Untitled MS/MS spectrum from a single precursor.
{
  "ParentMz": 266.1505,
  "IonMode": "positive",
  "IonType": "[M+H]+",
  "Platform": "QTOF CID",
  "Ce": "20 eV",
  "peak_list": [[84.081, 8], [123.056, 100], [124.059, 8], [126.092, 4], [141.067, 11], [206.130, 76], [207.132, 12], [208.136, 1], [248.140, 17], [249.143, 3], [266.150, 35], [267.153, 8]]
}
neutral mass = 265.1426
precursor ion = C13H20N3O3+
formula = C13H19N3O3
smiles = Cc1cc(C(=O)N2CCCCC2CC(=O)O)nn1C
